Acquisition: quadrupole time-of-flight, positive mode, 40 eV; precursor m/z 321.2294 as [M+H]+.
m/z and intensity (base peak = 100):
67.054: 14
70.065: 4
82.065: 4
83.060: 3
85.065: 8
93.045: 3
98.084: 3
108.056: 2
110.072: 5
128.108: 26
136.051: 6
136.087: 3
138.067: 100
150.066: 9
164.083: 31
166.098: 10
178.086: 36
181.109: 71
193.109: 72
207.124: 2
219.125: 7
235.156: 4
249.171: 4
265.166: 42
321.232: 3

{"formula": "C17H28N4O2", "smiles": "n1c(OCC(C)C)cncc1N1CCN(C2CCOCC2)CC1", "name": "2-(2-methylpropoxy)-6-[4-(oxan-4-yl)piperazin-1-yl]pyrazine"}
